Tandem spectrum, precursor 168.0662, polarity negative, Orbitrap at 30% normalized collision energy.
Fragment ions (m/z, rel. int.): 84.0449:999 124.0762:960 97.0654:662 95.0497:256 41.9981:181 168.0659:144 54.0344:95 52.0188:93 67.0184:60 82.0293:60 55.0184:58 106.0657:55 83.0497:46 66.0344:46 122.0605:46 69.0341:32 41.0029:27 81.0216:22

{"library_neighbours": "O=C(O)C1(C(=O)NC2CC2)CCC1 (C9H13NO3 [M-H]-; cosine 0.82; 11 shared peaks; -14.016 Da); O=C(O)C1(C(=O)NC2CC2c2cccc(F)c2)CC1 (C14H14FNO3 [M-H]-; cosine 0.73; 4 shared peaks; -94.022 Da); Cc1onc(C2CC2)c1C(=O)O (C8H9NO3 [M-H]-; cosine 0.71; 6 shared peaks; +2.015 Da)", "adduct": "[M-H]-", "candidate_formulas": "C6H13F2NS (-1.2 ppm), C8H11NO3 (-2.5 ppm)", "formula": "C8H11NO3", "fragments": "124.0762 C7H10NO-; 95.0497 C6H7O-; 84.0449 C4H6NO-", "smiles": "O=C(O)C1(C(=O)NC2CC2)CC1"}
